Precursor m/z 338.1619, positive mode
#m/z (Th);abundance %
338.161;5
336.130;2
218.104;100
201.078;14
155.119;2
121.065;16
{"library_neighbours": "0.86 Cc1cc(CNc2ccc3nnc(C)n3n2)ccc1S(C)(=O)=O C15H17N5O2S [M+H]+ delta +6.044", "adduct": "[M+H]+", "neutral_mass": "337.1539", "candidate_formulas": "C18H19N5O2 (+2.2 ppm), C15H25F2NO3S (+6.8 ppm), C15H29ClNO3P (-8.1 ppm), C16H29Cl2NO2 (-8.6 ppm); 37 CHNOPSFCl formulas within 10 ppm", "formula": "C18H19N5O2", "rdbe": "12", "smiles": "c1cc(NC(=O)NC(C)c2cccc(O)c2)nn1Cc1ccccn1", "instrument": "Bruker timsTOF Pro 2", "collision_energy": "20 eV", "ccs": "181.6"}
